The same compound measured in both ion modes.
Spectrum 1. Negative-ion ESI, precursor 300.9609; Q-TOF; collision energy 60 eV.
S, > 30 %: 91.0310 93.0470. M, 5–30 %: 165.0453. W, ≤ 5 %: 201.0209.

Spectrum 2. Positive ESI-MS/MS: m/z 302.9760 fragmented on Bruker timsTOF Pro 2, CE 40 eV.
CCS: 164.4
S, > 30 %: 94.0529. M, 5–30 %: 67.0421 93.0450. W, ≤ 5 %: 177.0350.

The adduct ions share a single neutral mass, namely 301.9682 from 300.9609 as [M-H]-, 301.9687 from 302.9760 as [M+H]+.
Formula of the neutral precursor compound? C11H8Cl2N2O2S
Peak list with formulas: from the [M-H]- precursor, 93.0470 C5H5N2-; 91.0310 C5H3N2-
Give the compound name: 2,5-dichloro-N-(pyridin-3-yl)benzene-1-sulfonamide
Deduced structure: O=S(=O)(Nc1cccnc1)c1cc(Cl)ccc1Cl
